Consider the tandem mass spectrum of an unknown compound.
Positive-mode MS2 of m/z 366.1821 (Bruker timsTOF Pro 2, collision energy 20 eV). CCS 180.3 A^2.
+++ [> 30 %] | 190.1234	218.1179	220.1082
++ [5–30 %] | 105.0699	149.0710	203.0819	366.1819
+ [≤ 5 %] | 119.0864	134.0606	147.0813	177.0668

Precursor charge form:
[M+H]+
The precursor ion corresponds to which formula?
C21H24N3O3+
m/z 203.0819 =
C11H11N2O2+
The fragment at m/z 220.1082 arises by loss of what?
C10H10O
Which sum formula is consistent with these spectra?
C21H23N3O3
Rings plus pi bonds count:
12
Assigned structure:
COc1ccccc1-c1noc(C(C)NC(=O)CC(C)c2ccccc2)n1
